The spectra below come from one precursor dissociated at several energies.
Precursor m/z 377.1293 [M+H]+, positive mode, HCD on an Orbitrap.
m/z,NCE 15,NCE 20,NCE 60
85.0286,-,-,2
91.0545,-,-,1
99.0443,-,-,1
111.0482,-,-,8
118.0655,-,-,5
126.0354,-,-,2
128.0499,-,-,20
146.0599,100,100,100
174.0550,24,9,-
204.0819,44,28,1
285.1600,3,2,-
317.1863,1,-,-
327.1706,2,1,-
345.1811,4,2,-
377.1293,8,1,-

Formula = C22H17FN2O3
Smiles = O=C1CC(C(=O)Nc2c(F)cccc2Oc2ccccc2)c2ccccc2N1
